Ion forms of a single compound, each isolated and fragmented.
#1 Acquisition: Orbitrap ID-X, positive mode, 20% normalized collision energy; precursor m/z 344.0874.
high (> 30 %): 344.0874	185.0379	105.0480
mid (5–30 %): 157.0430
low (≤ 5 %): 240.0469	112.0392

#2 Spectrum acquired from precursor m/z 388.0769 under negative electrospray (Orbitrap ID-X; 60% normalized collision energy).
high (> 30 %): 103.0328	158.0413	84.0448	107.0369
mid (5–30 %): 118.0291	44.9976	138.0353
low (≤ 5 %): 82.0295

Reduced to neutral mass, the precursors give 343.0801 from 344.0874 as [M+H]+, 343.0787 from 388.0769 as [M+HCOO]-.
Question: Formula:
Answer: C14H15F2N3O3S
Question: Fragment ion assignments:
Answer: from the [M+HCOO]- precursor, 118.0291 C7H4NO-; 107.0369 C6H5NO-; 103.0328 C3H7N2S-; 84.0448 C4H6NO-; 82.0295 C4H4NO-
Question: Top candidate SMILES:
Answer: CN=C1SC(CC(=O)Nc2ccc(OC(F)F)cc2)C(=O)N1C
